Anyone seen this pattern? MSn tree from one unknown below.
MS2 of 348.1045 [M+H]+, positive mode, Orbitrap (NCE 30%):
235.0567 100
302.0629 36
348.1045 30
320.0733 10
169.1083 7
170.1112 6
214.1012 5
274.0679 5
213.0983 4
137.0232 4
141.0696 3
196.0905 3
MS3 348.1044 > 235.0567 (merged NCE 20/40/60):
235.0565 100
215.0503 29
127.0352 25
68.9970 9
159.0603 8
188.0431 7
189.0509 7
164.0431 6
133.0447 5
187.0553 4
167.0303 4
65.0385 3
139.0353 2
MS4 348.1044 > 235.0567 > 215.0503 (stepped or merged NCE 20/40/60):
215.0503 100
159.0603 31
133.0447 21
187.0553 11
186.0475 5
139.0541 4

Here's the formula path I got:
C18H16F2NO4+ -(C5H7NO2)-> C13H9F2O2+ -(FH)-> C13H8FO2+
FORMULA: C18H15F2NO4
CLASS: Phenylpropanoids and polyketides / Neoflavonoids
NAME: ethyl 2-amino-4-(2,4-difluorophenyl)-7-hydroxy-4H-chromene-3-carboxylate
SMILES: c1(O)ccc2c(c1)OC(N)=C(C(=O)OCC)C2c1ccc(F)cc1F
